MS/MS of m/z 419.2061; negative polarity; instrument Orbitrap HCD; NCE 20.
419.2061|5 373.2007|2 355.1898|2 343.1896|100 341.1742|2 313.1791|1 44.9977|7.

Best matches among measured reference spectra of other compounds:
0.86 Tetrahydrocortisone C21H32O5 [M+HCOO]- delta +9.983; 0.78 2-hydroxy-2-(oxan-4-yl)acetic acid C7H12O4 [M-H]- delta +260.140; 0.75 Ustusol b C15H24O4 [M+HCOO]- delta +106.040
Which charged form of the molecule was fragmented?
[M+HCOO]-
What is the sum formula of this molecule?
C22H30O5
Major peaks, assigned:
343.1896 C21H27O4-
Is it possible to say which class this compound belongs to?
Steroids and steroid derivatives / Hydroxysteroids
Proposed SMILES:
CC1CC2C(C(O)CC3(C)C2CCC3(O)C(=O)CO)C2(C)C=CC(=O)C=C12
What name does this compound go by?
methylprednisolone
